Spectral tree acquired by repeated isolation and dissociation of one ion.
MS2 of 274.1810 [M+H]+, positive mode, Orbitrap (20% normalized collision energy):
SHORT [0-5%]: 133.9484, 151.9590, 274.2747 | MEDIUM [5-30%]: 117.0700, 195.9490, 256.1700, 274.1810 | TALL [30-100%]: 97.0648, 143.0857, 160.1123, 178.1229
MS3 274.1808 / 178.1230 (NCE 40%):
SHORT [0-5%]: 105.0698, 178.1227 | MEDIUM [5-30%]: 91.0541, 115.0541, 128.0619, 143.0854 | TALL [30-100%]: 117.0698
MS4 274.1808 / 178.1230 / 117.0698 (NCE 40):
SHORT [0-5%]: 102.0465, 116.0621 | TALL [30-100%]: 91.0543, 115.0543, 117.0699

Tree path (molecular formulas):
C17H24NO2+, minus C6H8O gives C11H16NO+, minus C2H7NO gives C9H9+
1. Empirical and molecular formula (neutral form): C17H23NO2
2. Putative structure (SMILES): CC1(C)CC1C(=O)NCC1CCC(c2ccccc2)O1
